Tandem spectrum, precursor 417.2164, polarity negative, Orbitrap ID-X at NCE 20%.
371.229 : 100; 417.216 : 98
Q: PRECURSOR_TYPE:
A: [M-H]-
Q: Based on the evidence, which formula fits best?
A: C18H34N4O5S
Q: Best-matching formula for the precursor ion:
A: C18H33N4O5S-
Q: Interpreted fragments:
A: 371.229 C17H31N4O5-
Q: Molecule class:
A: Organoheterocyclic compounds / Biotin and derivatives
Q: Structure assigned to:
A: Biotin-PEG3-Amine
Q: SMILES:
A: NCCOCCOCCOCCNC(=O)CCCCC1SCC2NC(=O)NC21
